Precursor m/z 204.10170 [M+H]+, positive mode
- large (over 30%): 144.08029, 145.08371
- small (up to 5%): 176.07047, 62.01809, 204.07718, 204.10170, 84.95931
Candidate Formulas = C12H13NO2 (-1.0 ppm), C7H14ClN5 (+3.2 ppm), C5H13N7S (-4.4 ppm)
Formula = C12H13NO2
Fragments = 144.08029 C10H10N+
Smiles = Cn1cc(CCC(=O)O)c2ccccc21
Instrument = Orbitrap ID-X
Collision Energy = NCE 30%
